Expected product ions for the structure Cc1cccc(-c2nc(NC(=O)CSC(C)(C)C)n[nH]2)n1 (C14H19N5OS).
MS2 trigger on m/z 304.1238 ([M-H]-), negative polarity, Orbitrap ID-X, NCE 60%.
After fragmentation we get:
ions:
  174.0778: 1.00  # C8H8N5-
  200.0570: 0.80  # C9H6N5O-
  71.9670: 0.13  # C2OS-
  67.0296: 0.12
